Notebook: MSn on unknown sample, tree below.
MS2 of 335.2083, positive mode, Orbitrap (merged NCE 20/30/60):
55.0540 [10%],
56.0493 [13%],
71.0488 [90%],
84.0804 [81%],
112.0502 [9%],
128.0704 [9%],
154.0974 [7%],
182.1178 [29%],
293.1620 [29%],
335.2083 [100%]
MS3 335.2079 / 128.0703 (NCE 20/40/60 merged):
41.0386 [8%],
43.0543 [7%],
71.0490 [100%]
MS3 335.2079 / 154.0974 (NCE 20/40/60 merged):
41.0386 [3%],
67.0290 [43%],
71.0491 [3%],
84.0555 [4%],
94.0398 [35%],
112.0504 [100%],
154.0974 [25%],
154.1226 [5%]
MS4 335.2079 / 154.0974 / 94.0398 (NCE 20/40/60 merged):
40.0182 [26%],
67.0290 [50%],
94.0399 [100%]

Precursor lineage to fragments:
C17H27N4O3+, minus C11H17N3O gives C6H10NO2+
C17H27N4O3+, minus C10H15NO2 gives C7H12N3O+, minus C3H8O gives C4H4N3+
1. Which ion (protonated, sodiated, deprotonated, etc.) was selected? [M+H]+
2. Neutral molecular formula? C17H26N4O3
3. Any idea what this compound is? N-[1-(OXOLANE-2-CARBONYL)PIPERIDIN-4-YL]-3-PROPOXYPYRAZIN-2-AMINE
4. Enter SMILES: CCCOc1nccnc1NC1CCN(C(=O)C2CCCO2)CC1
